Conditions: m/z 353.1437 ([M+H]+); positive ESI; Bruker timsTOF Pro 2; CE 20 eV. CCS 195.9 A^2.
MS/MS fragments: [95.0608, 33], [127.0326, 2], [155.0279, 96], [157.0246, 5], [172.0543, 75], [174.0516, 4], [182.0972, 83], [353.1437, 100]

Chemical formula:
C19H20N4OS
Precursor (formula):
C19H21N4OS+
Fragment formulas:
182.0972 C13H12N+; 172.0543 C6H10N3OS+; 155.0279 C6H7N2OS+
Resolved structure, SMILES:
CC(NC(=O)CSc1nccn1C)c1ccc(-c2ccncc2)cc1
